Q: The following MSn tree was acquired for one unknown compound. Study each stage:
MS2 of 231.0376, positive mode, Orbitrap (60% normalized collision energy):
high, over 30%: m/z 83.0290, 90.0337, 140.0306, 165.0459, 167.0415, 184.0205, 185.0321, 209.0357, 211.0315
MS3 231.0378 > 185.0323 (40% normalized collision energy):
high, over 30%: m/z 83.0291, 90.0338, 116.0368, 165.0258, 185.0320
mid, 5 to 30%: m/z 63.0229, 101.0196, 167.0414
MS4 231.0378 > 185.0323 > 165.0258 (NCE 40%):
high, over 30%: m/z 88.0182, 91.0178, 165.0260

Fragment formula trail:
C9H6F3N2O2+ -(CH2O2)-> C8H4F3N2+ -(FH)-> C8H3F2N2+
1. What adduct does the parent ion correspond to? [M+H]+
2. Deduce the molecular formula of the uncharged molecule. C9H5F3N2O2
3. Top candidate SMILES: O=C(O)c1ccc2nc(C(F)(F)F)[nH]c2c1
